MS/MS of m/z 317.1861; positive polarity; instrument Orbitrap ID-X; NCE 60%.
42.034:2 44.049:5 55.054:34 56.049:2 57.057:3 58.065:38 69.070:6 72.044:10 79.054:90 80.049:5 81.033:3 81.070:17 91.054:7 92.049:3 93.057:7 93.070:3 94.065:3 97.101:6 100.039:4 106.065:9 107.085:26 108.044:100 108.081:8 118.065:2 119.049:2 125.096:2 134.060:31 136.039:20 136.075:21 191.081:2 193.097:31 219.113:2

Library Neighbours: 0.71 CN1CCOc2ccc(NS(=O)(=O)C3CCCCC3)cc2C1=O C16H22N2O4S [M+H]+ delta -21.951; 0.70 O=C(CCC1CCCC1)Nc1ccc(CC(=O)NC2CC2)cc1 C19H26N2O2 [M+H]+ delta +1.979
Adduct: [M+H]+
Neutral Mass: 316.1787
Candidate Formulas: C18H24N2O3 (+0.4 ppm), C16H26F2N2S (+1.1 ppm), C11H24N8OS (-1.8 ppm), C12H25N6O2P (+3.7 ppm), C16H29O4P (-4.8 ppm); 14 CHNOPSFCl formulas within 5 ppm
Formula: C18H24N2O3
Fragments: 108.044 C6H6NO+, 79.054 C6H7+, 58.065 C3H8N+
Groups: amide, lactam, benzene ring
Smiles: CN1CCOc2ccc(NC(=O)CCC3CCCC3)cc2C1=O
